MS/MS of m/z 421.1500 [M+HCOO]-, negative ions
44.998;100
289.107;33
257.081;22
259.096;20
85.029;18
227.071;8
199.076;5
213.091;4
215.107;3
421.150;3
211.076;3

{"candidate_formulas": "C21H23ClF2N2 (0.0 ppm), C20H24O7 (-1.1 ppm), C11H21ClF4N8 (+1.1 ppm), C19H27F3S2 (+3.1 ppm), C21H20N4O3 (-4.6 ppm); 55 CHNOPSFCl formulas within 5 ppm", "formula": "C20H24O7", "class": "Prenol lipids / Terpene lactones", "smiles": "C=C(C)C(=O)OC1C(C=O)=CCCC(CO)=CC2OC(=O)C(=C)C2C1OC", "instrument": "Orbitrap ID-X", "collision_energy": "15% (normalized)"}
